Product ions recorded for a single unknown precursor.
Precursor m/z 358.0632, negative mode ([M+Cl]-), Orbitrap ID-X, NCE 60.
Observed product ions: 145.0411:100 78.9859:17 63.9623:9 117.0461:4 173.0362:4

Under [M+Cl]-, neutral M equals 358.0632 - 34.9694 = 323.0938 Da.
Filtering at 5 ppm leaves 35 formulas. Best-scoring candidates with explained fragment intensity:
C17H14ClN5 +0.1 ppm, 81%
C14H17N3O4S -0.6 ppm, 100%
C12H11F2N7O2 -1.3 ppm, 81%
Peak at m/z 78.9859: consistent with CH3O2S- from C14H17N3O4S, impossible for C17H14ClN5.
C14H17N3O4S was retained as the molecular formula: -0.6 ppm, RDBE 8, best fragment agreement.
Given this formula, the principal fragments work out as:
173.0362 C9H5N2O2-, loss of C5H12ClNO2S
145.0411 C8H5N2O-, loss of C6H12ClNO3S
117.0461 C7H5N2-, loss of C7H12ClNO4S
78.9859 CH3O2S-, loss of C13H14ClN3O2
63.9623 O2S-, loss of C14H17ClN3O2
Bond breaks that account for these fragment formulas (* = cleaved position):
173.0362 *C(=O)Cn1c(=O)[nH]c2ccccc21
145.0411 *Cn1c(=O)[nH]c2ccccc21
78.9859 *S(C)(=O)=O
Result: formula C14H17N3O4S, SMILES CS(=O)(=O)C1CCN(C(=O)Cn2c(=O)[nH]c3ccccc32)C1
Heads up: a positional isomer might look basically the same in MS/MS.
